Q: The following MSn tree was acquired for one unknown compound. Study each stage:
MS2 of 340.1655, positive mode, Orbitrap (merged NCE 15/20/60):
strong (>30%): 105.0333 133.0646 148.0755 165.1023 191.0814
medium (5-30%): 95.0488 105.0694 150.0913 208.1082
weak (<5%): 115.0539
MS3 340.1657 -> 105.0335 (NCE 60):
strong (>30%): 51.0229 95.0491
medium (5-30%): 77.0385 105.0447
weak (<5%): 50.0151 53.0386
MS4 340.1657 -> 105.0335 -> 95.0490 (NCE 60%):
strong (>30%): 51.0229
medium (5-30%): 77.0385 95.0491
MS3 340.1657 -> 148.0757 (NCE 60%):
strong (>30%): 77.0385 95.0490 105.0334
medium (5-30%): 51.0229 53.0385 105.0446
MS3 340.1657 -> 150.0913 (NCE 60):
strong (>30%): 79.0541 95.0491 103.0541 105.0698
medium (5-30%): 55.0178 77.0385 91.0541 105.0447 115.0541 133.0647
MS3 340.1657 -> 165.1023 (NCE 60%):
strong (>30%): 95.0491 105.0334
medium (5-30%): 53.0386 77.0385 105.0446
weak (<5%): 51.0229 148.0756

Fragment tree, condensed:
C19H22N3O3+ -(C12H17N3O2)-> C7H5O+
C19H22N3O3+ -(C10H12N2O2)-> C9H10NO+
C19H22N3O3+ -(C10H10N2O2)-> C9H12NO+
C19H22N3O3+ -(C10H9NO2)-> C9H13N2O+
ADDUCT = [M+H]+
FORMULA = C19H21N3O3
SMILES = O=C(NCCNC(=O)c1ccccc1)NC1c2ccccc2CC1O
